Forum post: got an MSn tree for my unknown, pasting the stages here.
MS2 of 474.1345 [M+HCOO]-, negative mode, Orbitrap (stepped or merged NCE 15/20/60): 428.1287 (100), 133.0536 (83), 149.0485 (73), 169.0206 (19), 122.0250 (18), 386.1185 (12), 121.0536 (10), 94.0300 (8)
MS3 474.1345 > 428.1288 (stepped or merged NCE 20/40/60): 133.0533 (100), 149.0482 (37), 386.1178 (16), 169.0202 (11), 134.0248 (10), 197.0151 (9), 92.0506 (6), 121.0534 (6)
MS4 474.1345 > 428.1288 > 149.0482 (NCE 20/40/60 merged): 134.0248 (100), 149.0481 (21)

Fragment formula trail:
C22H24N3O7S- -(CH2O2)-> C21H22N3O5S- -(C13H15N2O3S)-> C8H7NO2-
{"formula": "C21H23N3O5S", "class": "Benzenoids > Benzene and substituted derivatives", "smiles": "O=C(C)Nc1ccc(S(=O)(=O)N2CCC3(C2)C(=O)N(C)c2ccc(OC)cc23)cc1", "name": "N-[4-({5-METHOXY-1-METHYL-2-OXO-1,2-DIHYDROSPIRO[INDOLE-3,3'-PYRROLIDIN]-1'-YL}SULFONYL)PHENYL]ACETAMIDE"}
